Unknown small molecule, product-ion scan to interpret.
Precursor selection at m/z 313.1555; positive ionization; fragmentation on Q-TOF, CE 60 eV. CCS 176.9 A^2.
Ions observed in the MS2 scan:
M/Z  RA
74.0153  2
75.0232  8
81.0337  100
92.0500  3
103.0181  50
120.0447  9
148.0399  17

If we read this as [M+H]+, the neutral should be 313.1555 - 1.0073 = 312.1482 Da.
Considering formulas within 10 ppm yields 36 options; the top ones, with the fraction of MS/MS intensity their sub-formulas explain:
C11H20N8OS +0.5 ppm, 100%
C15H21FN2O4 -1.0 ppm, 100%
C18H20N2O3 +2.7 ppm, 100%
C13H21ClN6O +5.4 ppm, 100%
C12H21N6O2P +6.0 ppm, 100%
Candidate C18H20N2O3 preferred (+2.7 ppm, RDBE 10); candidates such as C11H20N8OS achieve the same coverage only with more heteroatom kinds.
Fragment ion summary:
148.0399 C8H6NO2+, loss of C10H15NO
120.0447 C7H6NO+, loss of C11H15NO2
103.0181 C7H3O+, loss of C11H18N2O2
81.0337 C5H5O+, loss of C13H16N2O2
75.0232 C6H3+, loss of C12H18N2O3
Pretty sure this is C1CCCC1N(Cc1ccco1)C(=O)c1ccc(C(N)=O)cc1 - formula checks out as C18H20N2O3.
